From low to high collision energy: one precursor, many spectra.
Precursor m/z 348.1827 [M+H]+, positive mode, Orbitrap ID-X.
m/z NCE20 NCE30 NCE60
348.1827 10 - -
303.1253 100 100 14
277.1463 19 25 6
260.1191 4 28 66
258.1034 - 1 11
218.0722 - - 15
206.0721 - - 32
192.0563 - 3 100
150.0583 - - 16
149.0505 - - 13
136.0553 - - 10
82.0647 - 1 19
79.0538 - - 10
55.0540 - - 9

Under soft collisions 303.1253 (C15H16FN4O2+) leads; under hard collisions 192.0563 (C9H7FN3O+) leads.
Identify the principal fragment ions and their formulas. 303.1253 C15H16FN4O2+, 277.1463 C14H18FN4O+, 260.1191 C14H15FN3O+, 258.1034 C14H13FN3O+, 218.0722 C11H9FN3O+, 206.0721 C10H9FN3O+, 192.0563 C9H7FN3O+, 82.0647 C5H8N+. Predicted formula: C17H22FN5O2. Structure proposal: CCNC(=O)N1CCC(Cc2n[nH]c(=O)n2-c2ccccc2F)CC1.
